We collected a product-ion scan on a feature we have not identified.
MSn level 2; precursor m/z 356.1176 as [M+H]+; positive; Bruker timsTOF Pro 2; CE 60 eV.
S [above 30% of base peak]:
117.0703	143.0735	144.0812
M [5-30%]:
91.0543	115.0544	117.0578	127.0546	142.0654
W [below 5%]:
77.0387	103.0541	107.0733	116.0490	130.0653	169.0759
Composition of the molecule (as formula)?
C19H18ClN3O2
Candidate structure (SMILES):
Cc1ccc(NC(=O)C(=O)NCCc2c[nH]c3ccccc23)cc1Cl
